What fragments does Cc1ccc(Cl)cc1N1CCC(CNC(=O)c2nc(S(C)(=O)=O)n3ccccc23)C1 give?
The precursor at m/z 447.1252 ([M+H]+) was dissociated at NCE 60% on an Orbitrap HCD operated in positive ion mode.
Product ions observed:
moderate (5-30%) | 104.0369 144.0320 145.0397 [C8H5N2O+] 154.0419 [C8H9ClN+] 163.0504 206.0734 [C12H13ClN+]
intense (above 30% of base peak) | 223.0175 241.0281
